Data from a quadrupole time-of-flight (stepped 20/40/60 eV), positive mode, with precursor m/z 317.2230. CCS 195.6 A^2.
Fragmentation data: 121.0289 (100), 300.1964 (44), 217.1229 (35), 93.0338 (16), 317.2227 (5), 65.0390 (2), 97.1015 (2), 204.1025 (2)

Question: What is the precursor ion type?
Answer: [M+H]+
Question: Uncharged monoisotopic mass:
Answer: 316.2151
Question: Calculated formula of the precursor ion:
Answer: C19H29N2O2+
Question: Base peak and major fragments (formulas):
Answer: 300.1964 C19H26NO2+; 217.1229 C14H17O2+; 121.0289 C7H5O2+
Question: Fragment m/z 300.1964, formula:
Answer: C19H26NO2+
Question: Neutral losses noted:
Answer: H3N (ammonia) to 300.1964
Question: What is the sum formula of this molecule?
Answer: C19H28N2O2
Question: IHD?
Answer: 7
Question: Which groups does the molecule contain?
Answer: amide, primary amine, benzene ring
Question: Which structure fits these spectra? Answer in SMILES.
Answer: NC(CNC(=O)c1ccc(OCC2CCCCC2)cc1)C1CC1
